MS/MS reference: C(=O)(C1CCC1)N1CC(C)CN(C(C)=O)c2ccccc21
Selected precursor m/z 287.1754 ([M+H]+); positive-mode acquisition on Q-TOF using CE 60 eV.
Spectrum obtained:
# MEDIUM
77.039 [C6H5+], 80.050 [C5H6N+], 107.061 [C6H7N2+], 108.069 [C6H8N2+], 163.124 [C10H15N2+]
# TALL
94.066 [C6H8N+], 119.061 [C7H7N2+], 121.076 [C7H9N2+]
CCS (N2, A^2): 162.6
